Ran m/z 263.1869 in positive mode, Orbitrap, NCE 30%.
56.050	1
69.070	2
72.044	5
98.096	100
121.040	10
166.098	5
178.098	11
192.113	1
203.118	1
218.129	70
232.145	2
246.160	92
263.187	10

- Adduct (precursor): [M+H]+
- MolecularFormula: C14H22N4O
- Note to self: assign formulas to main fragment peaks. 246.160 C14H20N3O+, 218.129 C12H16N3O+, 98.096 C6H12N+
- Which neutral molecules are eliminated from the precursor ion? H3N (ammonia) to 246.160, C2H7N (dimethylamine or ethylamine) to 218.129
- Ring/double-bond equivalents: 6
- Structure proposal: CN(C)C(=O)c1ccc(N2CCC(CCN)C2)nc1
- Name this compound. 6-[3-(2-aminoethyl)pyrrolidin-1-yl]-N,N-dimethylpyridine-3-carboxamide
